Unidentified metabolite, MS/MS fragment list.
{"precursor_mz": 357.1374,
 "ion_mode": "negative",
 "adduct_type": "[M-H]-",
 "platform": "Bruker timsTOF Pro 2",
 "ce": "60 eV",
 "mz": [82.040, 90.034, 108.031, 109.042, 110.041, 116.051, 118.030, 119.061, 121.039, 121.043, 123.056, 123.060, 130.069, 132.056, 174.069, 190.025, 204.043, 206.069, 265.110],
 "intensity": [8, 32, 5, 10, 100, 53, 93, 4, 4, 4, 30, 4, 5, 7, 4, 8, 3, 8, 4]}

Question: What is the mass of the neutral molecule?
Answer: 358.1441
Question: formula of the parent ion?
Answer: C18H18FN4O3-
Question: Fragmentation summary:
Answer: 206.069 C10H10N2O3-, 190.025 C8H4N3O3-, 132.056 C7H6N3-, 123.060 C8H8F-, 123.056 C6H7N2O-, 118.030 C7H4NO-, 110.041 C6H5FN-, 90.034 C6H4N-
Question: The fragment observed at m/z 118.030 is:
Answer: C7H4NO-
Question: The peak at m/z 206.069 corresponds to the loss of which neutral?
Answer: C8H8FN2
Question: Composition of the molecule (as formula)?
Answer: C18H19FN4O3
Question: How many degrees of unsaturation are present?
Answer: 11
Question: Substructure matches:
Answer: amide; lactam; benzene ring; aryl fluoride
Question: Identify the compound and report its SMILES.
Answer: Cn1cc(C(N)=O)cc1C(=O)NC1CCCN(c2ccccc2F)C1=O
